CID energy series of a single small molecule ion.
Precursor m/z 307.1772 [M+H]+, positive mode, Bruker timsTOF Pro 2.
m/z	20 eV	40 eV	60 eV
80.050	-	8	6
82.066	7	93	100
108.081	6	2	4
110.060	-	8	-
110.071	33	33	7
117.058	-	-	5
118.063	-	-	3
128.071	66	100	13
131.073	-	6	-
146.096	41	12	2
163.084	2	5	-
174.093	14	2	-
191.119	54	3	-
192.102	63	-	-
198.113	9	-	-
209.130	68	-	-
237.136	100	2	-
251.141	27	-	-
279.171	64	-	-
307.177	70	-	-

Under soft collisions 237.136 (C11H17N4O2+) leads; under hard collisions 82.066 (C5H8N+) leads.
Major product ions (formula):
237.136 C11H17N4O2+, 128.071 C6H10NO2+, 110.071 C5H8N3+, 82.066 C5H8N+
Based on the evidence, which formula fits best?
C15H22N4O3
Structure, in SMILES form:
CC(C)C(=O)NC1CC(C(=O)O)CC1n1cc(C2CC2)nn1
